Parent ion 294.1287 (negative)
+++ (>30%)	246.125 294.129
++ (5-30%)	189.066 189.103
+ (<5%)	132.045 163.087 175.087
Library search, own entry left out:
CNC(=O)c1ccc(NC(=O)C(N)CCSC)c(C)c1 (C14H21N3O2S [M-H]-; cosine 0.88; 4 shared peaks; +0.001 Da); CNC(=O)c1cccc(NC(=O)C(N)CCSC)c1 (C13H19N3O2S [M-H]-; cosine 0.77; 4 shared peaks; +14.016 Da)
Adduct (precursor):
[M-H]-
What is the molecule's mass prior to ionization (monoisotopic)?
295.1354
Provide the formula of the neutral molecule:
C14H21N3O2S
Write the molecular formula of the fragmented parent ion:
C14H20N3O2S-
Write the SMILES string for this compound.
CNC(=O)c1ccc(C)c(NC(=O)C(N)CCSC)c1
Which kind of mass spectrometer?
Bruker timsTOF Pro 2
Which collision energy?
20 eV
CCS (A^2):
175.6
